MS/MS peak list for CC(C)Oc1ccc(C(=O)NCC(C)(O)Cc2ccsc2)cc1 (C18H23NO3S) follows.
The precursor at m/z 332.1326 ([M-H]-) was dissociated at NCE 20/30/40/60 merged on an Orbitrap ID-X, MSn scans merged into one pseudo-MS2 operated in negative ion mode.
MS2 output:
MAJOR (>30%): 234.114 [C13H16NO3-]. MODERATE (5-30%): 92.027 [C6H4O-], 120.021 [C7H4O2-], 57.975, 108.021, 332.135, 191.058 [C10H9NO3-].
